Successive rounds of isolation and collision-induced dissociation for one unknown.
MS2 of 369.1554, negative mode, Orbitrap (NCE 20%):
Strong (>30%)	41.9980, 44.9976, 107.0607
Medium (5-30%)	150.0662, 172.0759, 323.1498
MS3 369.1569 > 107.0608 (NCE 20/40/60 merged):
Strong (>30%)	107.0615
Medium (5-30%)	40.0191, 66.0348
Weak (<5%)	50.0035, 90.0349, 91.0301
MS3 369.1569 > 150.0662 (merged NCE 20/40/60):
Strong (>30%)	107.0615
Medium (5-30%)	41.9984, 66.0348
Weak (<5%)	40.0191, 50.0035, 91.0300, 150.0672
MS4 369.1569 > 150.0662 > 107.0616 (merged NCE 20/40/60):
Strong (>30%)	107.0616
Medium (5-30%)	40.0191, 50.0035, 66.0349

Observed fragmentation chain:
C19H21N4O4- -(C13H14N2O4)-> C6H7N2-
C19H21N4O4- -(C12H13NO3)-> C7H8N3O- -(CHNO)-> C6H7N2-
Precursor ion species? [M+HCOO]-
Formula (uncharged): C18H20N4O2
Predicted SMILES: Cc1ccc(N2CC(NC(=O)Nc3cccc(C)n3)CC2=O)cc1
